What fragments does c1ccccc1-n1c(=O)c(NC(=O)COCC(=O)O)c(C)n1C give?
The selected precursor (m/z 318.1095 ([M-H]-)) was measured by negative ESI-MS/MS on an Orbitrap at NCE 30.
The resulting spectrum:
strong (>30%): 72.9925 187.0741 202.0976 92.0499 230.0923 75.0081 71.0132 318.1084 229.0846 214.0612
medium (5-30%): 115.0030 111.0557 141.0662 143.0817 123.0556 109.0400
